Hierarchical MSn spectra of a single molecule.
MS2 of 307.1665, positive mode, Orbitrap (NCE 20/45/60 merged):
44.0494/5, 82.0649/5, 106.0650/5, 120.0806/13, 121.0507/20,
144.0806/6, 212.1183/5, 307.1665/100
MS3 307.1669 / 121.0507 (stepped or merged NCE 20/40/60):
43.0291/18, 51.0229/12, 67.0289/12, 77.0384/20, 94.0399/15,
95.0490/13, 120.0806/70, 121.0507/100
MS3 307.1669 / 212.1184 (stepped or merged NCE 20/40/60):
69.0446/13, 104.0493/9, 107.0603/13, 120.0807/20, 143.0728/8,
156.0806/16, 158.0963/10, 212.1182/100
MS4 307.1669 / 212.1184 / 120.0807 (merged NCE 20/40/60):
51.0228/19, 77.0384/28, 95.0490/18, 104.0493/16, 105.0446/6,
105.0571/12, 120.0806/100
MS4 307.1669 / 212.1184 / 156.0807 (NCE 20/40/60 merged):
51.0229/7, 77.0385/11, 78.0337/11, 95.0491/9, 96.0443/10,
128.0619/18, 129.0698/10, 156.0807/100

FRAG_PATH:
C17H19N6+, minus C12H14N2 gives C5H5N4+
adduct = [M+H]+
formula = C17H18N6
smiles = c1ccc(N2CC3CN(c4ccc5nncn5n4)CC3C2)cc1
